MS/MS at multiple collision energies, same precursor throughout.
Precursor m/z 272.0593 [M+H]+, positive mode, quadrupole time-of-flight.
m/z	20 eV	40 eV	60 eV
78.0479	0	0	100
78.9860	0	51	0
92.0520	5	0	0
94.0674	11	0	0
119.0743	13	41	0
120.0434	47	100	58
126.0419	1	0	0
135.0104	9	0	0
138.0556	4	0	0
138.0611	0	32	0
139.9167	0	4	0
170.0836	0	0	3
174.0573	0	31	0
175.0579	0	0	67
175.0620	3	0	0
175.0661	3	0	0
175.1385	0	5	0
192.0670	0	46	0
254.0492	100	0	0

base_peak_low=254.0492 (C11H12NO4S+); base_peak_high=78.0479 (C6H6+)
For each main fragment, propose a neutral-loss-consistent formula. 254.0492 C11H12NO4S+; 192.0670 C10H10NO3+; 120.0434 C7H6NO+; 119.0743 C8H9N+; 78.9860 CH3O2S+; 78.0479 C6H6+. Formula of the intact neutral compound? C11H13NO5S. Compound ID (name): 3-(2-methanesulfonylpropanamido)benzoic acid. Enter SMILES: CC(C(=O)Nc1cccc(C(=O)O)c1)S(C)(=O)=O.
